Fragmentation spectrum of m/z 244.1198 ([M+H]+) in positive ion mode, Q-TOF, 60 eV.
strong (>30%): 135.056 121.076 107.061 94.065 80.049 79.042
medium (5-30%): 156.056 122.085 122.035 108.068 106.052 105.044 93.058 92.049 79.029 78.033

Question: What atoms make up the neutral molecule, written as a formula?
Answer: C12H13N5O
Question: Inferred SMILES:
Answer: c1cc(N(C)C)ncc1C(=O)Nc1cnccn1
